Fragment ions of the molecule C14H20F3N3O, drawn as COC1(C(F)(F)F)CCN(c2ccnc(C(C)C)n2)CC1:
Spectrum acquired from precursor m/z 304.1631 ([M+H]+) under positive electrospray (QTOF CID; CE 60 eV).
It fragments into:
strong (>30%) | 288.1325; 150.1032
medium (5-30%) | 272.1377; 256.1066; 220.1455; 204.1500; 162.1031; 152.0688; 148.0877; 134.0721; 132.0624; 122.0825; 121.0766; 107.0610; 103.0360; 81.0455
